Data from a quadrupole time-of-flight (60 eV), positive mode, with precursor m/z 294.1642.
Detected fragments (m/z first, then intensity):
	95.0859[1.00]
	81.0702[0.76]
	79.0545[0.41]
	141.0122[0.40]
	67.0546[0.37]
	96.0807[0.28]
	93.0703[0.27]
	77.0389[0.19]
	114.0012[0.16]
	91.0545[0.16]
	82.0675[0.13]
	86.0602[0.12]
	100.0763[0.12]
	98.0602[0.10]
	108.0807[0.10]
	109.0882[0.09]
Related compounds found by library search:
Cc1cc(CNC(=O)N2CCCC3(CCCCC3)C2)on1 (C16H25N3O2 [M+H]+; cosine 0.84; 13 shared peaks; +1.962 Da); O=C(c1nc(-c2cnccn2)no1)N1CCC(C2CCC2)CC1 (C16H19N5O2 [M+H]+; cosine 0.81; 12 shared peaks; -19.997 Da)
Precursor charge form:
[M+H]+
Chemical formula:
C15H23N3OS
Which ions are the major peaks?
141.0122 C5H5N2OS+, 95.0859 C7H11+, 81.0702 C6H9+, 79.0545 C6H7+, 67.0546 C5H7+
SMILES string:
Cc1csc(NC(=O)N2CCCC3(CCCCC3)C2)n1
